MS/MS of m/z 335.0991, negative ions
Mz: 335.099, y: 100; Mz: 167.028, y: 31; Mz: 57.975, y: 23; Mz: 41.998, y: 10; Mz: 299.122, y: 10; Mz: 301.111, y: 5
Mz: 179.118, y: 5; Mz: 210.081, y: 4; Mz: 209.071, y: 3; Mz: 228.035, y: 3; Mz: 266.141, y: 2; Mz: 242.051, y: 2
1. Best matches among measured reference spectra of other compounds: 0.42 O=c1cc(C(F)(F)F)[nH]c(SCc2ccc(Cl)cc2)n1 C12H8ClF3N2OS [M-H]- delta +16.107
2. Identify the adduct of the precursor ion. [M-H]-
3. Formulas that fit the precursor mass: C17H21ClN2OS (+0.2 ppm), C15H23ClFO3P (+1.9 ppm), C11H22F2O7S (+2.8 ppm), C12H21ClF4N2S (+4.1 ppm); 38 CHNOPSFCl formulas within 5 ppm
4. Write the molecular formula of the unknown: C17H21ClN2OS
5. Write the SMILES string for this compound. CCCCCc1c(C)[nH]c(SCc2ccccc2Cl)nc1=O
6. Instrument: Orbitrap ID-X
7. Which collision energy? merged NCE 20/45/60
